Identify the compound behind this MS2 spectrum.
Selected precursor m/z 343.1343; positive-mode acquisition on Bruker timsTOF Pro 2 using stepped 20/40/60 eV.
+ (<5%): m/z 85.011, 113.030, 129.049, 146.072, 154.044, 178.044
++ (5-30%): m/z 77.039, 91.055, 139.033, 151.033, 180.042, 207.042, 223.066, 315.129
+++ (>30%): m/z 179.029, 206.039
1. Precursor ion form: [M+H]+
2. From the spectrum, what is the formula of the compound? C16H18N6OS
3. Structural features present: amide; pyrazole; thiazole; alkyne
4. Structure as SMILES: C#CCCC1(CCNC(=O)c2cnn(-c3nc(CC)cs3)c2)N=N1
